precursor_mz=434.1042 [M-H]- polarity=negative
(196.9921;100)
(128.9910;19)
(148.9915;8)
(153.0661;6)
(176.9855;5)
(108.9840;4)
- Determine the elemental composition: C19H19ClFN5O4
- Formula, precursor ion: C19H18ClFN5O4-
- Which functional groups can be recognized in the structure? amide; imide; urea; benzene ring; aryl fluoride; aryl chloride
- Give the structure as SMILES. O=C(CCN1C(=O)NC2(CCCC2)C1=O)NCc1noc(-c2ccc(Cl)cc2F)n1
- Instrument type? Bruker timsTOF Pro 2
- Which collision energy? 40 eV
- CCS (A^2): 217.1
